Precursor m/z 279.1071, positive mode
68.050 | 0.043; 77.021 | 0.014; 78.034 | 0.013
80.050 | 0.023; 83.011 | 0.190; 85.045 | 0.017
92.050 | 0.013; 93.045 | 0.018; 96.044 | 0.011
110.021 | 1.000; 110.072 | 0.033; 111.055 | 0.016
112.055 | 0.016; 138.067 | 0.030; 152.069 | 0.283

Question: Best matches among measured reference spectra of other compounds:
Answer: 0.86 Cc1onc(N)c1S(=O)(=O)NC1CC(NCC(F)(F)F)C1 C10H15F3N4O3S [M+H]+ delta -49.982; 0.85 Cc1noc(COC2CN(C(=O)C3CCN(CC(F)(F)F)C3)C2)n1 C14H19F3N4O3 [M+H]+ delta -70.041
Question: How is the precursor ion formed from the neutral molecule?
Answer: [M+H]+
Question: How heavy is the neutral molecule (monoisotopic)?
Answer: 278.0991
Question: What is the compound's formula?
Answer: C10H13F3N4O2
Question: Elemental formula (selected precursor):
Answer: C10H14F3N4O2+
Question: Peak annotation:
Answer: 152.069 C6H9F3N+; 110.072 C5H8N3+; 110.021 C3H3F3N+; 83.011 C2H2F3+; 68.050 C4H6N+
Question: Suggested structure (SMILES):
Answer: Cc1nc(C(=O)NC2CC(NCC(F)(F)F)C2)no1
Question: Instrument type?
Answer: Bruker timsTOF Pro 2
Question: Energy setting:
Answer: 40 eV
Question: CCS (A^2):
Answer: 158.3
